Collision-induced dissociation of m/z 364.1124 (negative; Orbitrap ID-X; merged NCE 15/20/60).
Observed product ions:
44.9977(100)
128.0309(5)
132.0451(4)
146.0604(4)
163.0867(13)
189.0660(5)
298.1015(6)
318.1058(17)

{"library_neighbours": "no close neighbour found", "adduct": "[M+HCOO]-", "neutral_mass": "319.1155", "candidate_formulas": "C8H17ClF3N7O (+2.1 ppm), C16H18FN3OS (-4.0 ppm), C9H18N7O4P (-5.0 ppm); 25 CHNOPSFCl formulas within 5 ppm", "formula": "C16H18FN3OS", "fragments": "318.1058 C16H17FN3OS-; 298.1015 C16H16N3OS-; 146.0604 C9H8NO-", "smiles": "O=C(CCc1ccccc1F)NC1CCN(c2nccs2)C1"}
